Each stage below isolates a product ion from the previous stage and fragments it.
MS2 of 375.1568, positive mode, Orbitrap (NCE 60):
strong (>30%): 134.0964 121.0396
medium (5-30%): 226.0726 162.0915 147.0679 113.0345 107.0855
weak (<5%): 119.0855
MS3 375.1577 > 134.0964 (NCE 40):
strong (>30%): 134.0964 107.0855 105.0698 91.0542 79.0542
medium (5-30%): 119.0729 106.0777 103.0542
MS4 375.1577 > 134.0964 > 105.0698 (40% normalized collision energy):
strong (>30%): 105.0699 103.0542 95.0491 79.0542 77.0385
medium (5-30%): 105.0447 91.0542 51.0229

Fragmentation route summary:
C20H19N6O2+ -(C11H7N5O2)-> C9H12N+ -(CH3N)-> C8H9+
{"adduct": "[M+H]+", "formula": "C20H18N6O2", "smiles": "n1(CC(=O)Nc2cc(C)ccc2C)cnc(-c2noc(-c3ccncc3)n2)c1"}
